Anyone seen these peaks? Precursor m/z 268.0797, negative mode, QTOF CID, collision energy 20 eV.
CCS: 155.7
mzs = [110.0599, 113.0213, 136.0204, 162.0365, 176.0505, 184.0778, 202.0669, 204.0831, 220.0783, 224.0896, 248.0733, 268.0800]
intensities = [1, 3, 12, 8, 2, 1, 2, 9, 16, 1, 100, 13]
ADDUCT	[M-H]-
FRAGMENTS	248.0733 C13H11FNO3-, 220.0783 C12H11FNO2-, 204.0831 C12H11FNO-, 162.0365 C9H5FNO-, 136.0204 C7H3FNO-
FORMULA	C13H13F2NO3
RDBE	7
GROUPS	carboxylic acid; amide; benzene ring; pyrrolidine; aryl fluoride
NAME	1-(2,4-difluorobenzoyl)-2-methylpyrrolidine-2-carboxylic acid
SMILES	O=C(O)C1(C)CCCN1C(=O)c1ccc(F)cc1F
